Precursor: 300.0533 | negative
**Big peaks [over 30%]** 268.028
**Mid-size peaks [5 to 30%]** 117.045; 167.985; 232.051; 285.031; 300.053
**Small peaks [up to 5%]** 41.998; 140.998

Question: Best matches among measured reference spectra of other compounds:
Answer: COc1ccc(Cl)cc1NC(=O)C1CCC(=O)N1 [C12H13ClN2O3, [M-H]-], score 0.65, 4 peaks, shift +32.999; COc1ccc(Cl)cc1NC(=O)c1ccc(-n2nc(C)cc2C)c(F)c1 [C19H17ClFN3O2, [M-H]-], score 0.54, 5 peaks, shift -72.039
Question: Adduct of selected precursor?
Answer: [M-H]-
Question: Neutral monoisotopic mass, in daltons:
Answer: 301.0618
Question: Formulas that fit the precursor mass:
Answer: C8H17ClFN5S2 (+2.6 ppm), C16H15NOS2 (+3.6 ppm), C15H12ClN3O2 (-4.1 ppm); 25 CHNOPSFCl formulas within 5 ppm
Question: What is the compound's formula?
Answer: C15H12ClN3O2
Question: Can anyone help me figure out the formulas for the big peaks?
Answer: 268.028 C14H7ClN3O-; 167.985 C7H3ClNO2-; 117.045 C7H5N2-
Question: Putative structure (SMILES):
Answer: COc1ccc(Cl)cc1NC(=O)c1n[nH]c2ccccc12
Question: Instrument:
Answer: Orbitrap ID-X
Question: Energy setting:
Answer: NCE 30
